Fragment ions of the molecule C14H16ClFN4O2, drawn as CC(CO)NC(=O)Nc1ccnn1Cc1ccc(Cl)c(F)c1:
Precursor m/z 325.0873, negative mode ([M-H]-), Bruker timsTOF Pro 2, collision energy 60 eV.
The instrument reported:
masses = np.array([65.014,81.034,94.041,108.985,128.992,143.007,153.985,183.010,222.024])
heights = np.array([4,100,19,43,26,2,11,2,3])
assignment = ["C3HN2-","","C4H4N3-","C6H2Cl-","C6H3ClF-","C7H5ClF-","","","C10H6ClFN3-"]
Collision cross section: 174.9
